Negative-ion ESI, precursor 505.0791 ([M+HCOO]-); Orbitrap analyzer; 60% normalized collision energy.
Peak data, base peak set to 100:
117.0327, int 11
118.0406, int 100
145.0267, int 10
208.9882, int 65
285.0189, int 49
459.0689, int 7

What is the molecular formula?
C21H15F3N4O3S
Can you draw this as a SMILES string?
O=C(NCc1ccc(S(=O)(=O)c2cccc(C(F)(F)F)c2)cc1)c1cnc2[nH]ncc2c1
